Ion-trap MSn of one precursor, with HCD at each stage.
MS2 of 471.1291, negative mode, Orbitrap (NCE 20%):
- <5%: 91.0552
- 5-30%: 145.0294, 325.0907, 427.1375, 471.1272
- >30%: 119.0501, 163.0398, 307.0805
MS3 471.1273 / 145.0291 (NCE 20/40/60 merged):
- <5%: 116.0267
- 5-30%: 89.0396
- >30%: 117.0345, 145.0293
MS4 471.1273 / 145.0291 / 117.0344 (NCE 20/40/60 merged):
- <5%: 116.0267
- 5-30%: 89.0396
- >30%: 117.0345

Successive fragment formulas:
C24H23O10-, minus C15H18O8 gives C9H5O2-, minus CO gives C8H5O-
1. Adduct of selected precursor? [M-H]-
2. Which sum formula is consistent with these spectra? C24H24O10
3. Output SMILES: OC(=O)C(=Cc1ccccc1)OC1OC(COC(=O)C=Cc2ccc(O)cc2)C(O)C(O)C1O
